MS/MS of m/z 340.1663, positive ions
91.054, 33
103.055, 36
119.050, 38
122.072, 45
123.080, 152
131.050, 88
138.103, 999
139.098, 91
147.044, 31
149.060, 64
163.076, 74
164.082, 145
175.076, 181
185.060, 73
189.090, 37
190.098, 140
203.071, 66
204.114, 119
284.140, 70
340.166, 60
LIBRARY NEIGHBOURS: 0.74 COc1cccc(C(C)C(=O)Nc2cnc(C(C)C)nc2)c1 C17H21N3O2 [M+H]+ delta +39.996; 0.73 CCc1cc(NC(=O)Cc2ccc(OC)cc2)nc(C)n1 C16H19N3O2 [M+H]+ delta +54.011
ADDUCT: [M+H]+
CANDIDATE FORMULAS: C19H21N3O3 (+2.2 ppm), C15H27ClFNO4 (-6.6 ppm), C12H18FN9O2 (+6.7 ppm), C19H24ClF2N (+7.3 ppm), C16H25N3O3S (-7.8 ppm); 44 CHNOPSFCl formulas within 10 ppm
FORMULA: C19H21N3O3
SMILES: O1CCOc2cc(C3CC3C(=O)Nc3cnc(C(C)C)nc3)ccc21
INSTRUMENT: Bruker timsTOF Pro 2
COLLISION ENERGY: 40 eV
CCS: 195.9
